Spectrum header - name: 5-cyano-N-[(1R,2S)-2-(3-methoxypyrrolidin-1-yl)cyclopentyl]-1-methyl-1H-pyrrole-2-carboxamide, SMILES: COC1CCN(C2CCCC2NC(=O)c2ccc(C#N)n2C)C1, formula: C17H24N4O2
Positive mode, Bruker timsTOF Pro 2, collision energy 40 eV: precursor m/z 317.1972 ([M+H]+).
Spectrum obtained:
67.056 : 3 = C5H7+
102.092 : 14 = C5H12NO+
105.046 : 4 = C6H5N2+
107.062 : 8 = C6H7N2+
133.040 : 100 = C7H5N2O+
150.068 : 8 = C7H8N3O+
189.057 : 8
216.112 : 10
CCS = 179.9
